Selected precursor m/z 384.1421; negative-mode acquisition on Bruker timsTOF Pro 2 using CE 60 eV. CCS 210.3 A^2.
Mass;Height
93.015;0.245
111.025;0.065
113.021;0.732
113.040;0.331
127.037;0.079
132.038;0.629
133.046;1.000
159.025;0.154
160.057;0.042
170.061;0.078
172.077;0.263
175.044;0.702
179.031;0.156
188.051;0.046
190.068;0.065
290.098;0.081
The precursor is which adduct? [M-H]-. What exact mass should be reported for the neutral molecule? 385.1489. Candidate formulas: C16H29ClFNO4S (+1.0 ppm), C22H21F2NO3 (+1.1 ppm), C17H19N7O4 (-1.2 ppm); 93 CHNOPSFCl formulas within 10 ppm. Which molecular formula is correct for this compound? C22H21F2NO3. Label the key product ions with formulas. 175.044 C10H6FNO-; 133.046 C9H6F-; 113.021 C6H3F2-. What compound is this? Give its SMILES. O=C(C1CC1c1cccc(F)c1F)N1CCC(C(=O)O)(c2ccccc2)CC1.
